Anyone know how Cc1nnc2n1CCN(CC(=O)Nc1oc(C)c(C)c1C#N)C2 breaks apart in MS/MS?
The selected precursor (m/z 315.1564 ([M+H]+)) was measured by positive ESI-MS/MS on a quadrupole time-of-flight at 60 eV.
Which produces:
m/z: 80.0506 ab: 146 label: C5H6N+
m/z: 83.0489 ab: 124 label: C5H7O+
m/z: 84.0567 ab: 131 label: C3H6N3+
m/z: 95.0612 ab: 153 label: C5H7N2+
m/z: 96.0566 ab: 385 label: C4H6N3+
m/z: 98.0720 ab: 999 label: C4H8N3+
m/z: 110.0720 ab: 464 label: C5H8N3+
m/z: 122.0728 ab: 150 label: C6H8N3+
m/z: 123.0672 ab: 290 label: C5H7N4+
m/z: 123.0924 ab: 137 label: C7H11N2+
m/z: 137.0828 ab: 382 label: C6H9N4+
m/z: 138.0900 ab: 218
